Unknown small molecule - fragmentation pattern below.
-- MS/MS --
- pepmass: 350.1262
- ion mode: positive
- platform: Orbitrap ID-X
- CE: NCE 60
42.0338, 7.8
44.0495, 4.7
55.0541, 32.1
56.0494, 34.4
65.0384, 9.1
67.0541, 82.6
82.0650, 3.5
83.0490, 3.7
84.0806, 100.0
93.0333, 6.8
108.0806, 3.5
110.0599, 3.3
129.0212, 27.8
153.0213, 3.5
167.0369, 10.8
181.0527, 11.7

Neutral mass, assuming [M+H]+: 350.1262 - 1.0073 = 349.1189 Da.
Within 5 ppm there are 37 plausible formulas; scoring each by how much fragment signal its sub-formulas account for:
C16H20N3O4P -0.6 ppm, 100%
C15H16FN5O4 +0.8 ppm, 100%
C17H20ClN3O3 -1.1 ppm, 100%
C18H15N5O3 +4.1 ppm, 100%
Coverage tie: C17H20ClN3O3 and C18H15N5O3. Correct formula C17H20ClN3O3, mass error -1.1 ppm, RDBE 9.
MS2 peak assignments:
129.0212 C5H6ClN2+, loss of C12H15NO3
84.0806 C5H10N+, loss of C12H11ClN2O3; tetrahydropyridinium (piperidine type)
67.0541 C5H7+, loss of C12H14ClN3O3
56.0494 C3H6N+, loss of C14H15ClN2O3
55.0541 C4H7+, loss of C13H14ClN3O3
Best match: C1C=CCC1(C(=O)O)C(=O)N1CCC(Nc2ncccc2Cl)CC1 [C17H20ClN3O3]
